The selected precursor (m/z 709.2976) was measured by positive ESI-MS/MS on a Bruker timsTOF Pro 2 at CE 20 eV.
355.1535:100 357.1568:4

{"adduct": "[2M+H]+", "formula": "C16H23ClN4O3", "fragments": "355.1535 C16H24ClN4O3+", "rdbe": "7"}
